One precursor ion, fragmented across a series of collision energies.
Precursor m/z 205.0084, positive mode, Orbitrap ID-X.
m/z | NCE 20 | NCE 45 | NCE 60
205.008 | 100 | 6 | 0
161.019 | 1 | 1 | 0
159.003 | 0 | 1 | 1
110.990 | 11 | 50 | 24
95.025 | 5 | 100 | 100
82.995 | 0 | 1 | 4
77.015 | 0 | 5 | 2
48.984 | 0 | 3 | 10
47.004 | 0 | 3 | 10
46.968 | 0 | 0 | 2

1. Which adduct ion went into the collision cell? [M+H]+
2. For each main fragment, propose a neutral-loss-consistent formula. 110.990 C5H3OS+
3. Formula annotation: C7H9O3PS
4. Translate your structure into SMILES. CP(C)(=O)c1csc(C(=O)O)c1
